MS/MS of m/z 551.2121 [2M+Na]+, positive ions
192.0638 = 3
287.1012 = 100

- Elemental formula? C13H16N2O4
- Total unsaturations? 7
- What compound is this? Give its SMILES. O=C(O)C1CCN(C(=O)CCn2ccccc2=O)C1
- Which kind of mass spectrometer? Bruker timsTOF Pro 2
- Energy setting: stepped 20/40/60 eV
- CCS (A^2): 217.2
